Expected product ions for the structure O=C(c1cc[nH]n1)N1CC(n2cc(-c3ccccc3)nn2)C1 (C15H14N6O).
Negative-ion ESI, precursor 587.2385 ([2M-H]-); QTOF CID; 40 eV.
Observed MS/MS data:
S, >30%: 293.116 [C15H13N6O-],144.056 [C8H6N3-]
M, 5-30%: 116.052,265.111
W, <5%: 148.051 [C7H6N3O-]
CCS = 250.7
